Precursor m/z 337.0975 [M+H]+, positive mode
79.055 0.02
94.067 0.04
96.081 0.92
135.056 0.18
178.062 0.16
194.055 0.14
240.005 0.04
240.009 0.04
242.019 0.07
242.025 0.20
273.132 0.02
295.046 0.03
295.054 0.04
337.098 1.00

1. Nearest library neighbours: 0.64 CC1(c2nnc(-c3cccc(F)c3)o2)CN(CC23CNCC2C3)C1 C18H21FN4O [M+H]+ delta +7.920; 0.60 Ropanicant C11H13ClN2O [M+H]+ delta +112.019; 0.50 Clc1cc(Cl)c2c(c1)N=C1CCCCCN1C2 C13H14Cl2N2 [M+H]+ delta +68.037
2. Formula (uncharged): C14H16N4O4S
3. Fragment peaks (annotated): 242.025 C8H8N3O4S+, 178.062 C8H8N3O2+, 96.081 C6H10N+
4. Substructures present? sulfonamide, pyridine, pyrimidine
5. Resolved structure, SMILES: C=CCN(CC=C)S(=O)(=O)c1cnc2c(c1)c(=O)[nH]c(=O)n2C
6. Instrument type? Bruker timsTOF Pro 2
7. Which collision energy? 20 eV
8. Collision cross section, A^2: 177.7
